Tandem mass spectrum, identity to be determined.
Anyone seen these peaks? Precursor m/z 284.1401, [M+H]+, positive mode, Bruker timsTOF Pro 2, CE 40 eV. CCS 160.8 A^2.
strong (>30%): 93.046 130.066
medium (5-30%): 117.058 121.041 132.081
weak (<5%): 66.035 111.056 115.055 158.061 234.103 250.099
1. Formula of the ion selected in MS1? C16H18N3O2+
2. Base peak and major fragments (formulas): 158.061 C10H8NO+, 132.081 C9H10N+, 130.066 C9H8N+, 121.041 C6H5N2O+, 117.058 C8H7N+, 115.055 C9H7+, 93.046 C5H5N2+
3. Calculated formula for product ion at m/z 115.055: C9H7+
4. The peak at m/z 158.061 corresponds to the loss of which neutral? C6H10N2O
5. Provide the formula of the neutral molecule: C16H17N3O2
6. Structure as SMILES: c1(C(=O)N2CC(OC)Cc3ccccc32)cnc(C)cn1
